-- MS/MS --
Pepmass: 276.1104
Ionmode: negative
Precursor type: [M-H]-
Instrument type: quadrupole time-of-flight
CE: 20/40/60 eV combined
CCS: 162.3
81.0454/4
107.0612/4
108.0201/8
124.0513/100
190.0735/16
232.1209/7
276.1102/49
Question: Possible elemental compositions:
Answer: C12H15N5O3 (+0.7 ppm), C7H18F3N5OS (-2.7 ppm), C10H20N3O4P (-5.3 ppm), C7H15F4N5O2 (+5.4 ppm); 16 CHNOPSFCl formulas within 10 ppm
Question: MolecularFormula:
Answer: C12H15N5O3
Question: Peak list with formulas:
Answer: 232.1209 C11H14N5O-, 190.0735 C8H8N5O-, 124.0513 C5H6N3O-, 108.0201 C4H2N3O-, 107.0612 C6H7N2-, 81.0454 C4H5N2-
Question: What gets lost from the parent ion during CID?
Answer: CO2 (carbon dioxide) to 232.1209
Question: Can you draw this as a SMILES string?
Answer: Cn1cc(C(=O)Nc2ccn(C(C)(C)C(=O)O)n2)cn1
